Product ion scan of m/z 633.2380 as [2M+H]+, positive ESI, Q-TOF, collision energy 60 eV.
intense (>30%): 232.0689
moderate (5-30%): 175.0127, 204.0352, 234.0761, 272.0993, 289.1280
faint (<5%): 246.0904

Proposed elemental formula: C13H15F3N4O2
Precursor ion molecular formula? C26H31F6N8O4+
Write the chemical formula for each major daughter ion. 232.0689 C9H9F3N3O+
Structure, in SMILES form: O=C1NCCCN(C(=O)c2cnc(C(F)(F)F)nc2)C1CC
